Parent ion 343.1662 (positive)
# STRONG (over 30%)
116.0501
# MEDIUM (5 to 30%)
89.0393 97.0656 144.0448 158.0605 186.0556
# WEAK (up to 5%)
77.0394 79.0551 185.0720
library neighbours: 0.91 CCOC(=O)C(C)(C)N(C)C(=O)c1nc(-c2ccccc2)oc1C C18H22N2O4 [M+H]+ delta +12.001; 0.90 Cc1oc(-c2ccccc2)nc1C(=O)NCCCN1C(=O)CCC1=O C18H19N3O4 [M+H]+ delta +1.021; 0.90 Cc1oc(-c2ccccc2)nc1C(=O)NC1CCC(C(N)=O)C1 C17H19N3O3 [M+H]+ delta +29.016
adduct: [M+H]+
formula: C19H22N2O4
fragments: 186.0556 C11H8NO2+; 158.0605 C10H8NO+; 144.0448 C9H6NO+; 116.0501 C8H6N+; 97.0656 C6H9O+
name: 4-(5-methyl-2-phenyl-1,3-oxazole-4-carbonyl)-1,8-dioxa-4-azaspiro[5.5]undecane
smiles: Cc1oc(-c2ccccc2)nc1C(=O)N1CCOC2(CCCOC2)C1
instrument: Bruker timsTOF Pro 2
collision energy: 60 eV
